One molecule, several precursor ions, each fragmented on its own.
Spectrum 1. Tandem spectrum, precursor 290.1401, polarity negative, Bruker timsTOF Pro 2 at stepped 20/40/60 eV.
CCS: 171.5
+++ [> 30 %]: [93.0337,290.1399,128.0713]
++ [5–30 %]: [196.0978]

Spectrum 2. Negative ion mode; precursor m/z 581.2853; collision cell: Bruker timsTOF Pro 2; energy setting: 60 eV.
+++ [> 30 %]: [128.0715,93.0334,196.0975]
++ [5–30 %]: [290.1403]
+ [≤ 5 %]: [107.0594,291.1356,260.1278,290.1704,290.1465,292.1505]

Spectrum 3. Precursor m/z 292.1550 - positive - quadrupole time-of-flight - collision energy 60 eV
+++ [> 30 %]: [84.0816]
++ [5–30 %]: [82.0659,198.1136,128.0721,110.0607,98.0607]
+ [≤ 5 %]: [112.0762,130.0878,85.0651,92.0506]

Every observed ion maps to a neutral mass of 291.1474 from 290.1401 as [M-H]-; 291.1463 from 581.2853 as [2M-H]-; 291.1477 from 292.1550 as [M+H]+.
Q: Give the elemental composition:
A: C16H21NO4
Q: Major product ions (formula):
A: from the [2M-H]- precursor, 290.1403 C16H20NO4-; 196.0975 C10H14NO3-; 128.0715 C6H10NO2-; 93.0334 C6H5O-
Q: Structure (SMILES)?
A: CC1(C(=O)O)CCN(C(=O)CCCOc2ccccc2)C1
Q: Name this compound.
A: 3-methyl-1-(4-phenoxybutanoyl)pyrrolidine-3-carboxylic acid
